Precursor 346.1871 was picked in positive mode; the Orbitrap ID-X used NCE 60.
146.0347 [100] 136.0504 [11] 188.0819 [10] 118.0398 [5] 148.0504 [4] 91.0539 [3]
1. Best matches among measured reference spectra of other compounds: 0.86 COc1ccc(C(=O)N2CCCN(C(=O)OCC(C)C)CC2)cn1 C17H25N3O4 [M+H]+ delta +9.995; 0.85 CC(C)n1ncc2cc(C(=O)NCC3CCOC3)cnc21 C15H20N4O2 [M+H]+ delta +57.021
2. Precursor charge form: [M+H]+
3. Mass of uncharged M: 345.1801
4. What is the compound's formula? C17H23N5O3
5. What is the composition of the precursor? C17H24N5O3+
6. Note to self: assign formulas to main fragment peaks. 188.0819 C10H10N3O+, 148.0504 C7H6N3O+, 146.0347 C7H4N3O+, 118.0398 C6H4N3+
7. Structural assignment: n1cc(C(=O)N2CCN(C(=O)COC)CC2)cc2cnn(C(C)C)c12
